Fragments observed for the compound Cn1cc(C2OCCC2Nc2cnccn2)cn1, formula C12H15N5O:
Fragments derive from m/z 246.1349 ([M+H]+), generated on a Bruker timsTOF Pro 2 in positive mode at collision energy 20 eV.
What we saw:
strong (>30%): 246.1354 228.1248 216.1246 151.0871
medium (5-30%): 164.0822 133.0766 123.0556 121.0765 96.0561
